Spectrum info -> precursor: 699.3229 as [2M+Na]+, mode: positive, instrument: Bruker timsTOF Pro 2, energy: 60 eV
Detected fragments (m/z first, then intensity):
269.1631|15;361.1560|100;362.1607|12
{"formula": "C17H26N2O3S", "groups": "amide; sulfonamide; benzene ring", "smiles": "Cc1ccc(C)c(N(C(=O)CCN2CCCS2(=O)=O)C(C)C)c1"}
